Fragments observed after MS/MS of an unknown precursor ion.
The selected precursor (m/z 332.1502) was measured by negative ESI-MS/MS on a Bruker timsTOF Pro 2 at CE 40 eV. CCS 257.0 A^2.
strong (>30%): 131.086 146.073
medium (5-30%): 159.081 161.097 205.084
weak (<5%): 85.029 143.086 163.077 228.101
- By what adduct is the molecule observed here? [M-H]-
- Candidate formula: C18H23NO5
- Translate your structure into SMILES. C1COC(CC(=O)O)CN1C(=O)C1(c2ccc(C)c(OC)c2)CC1
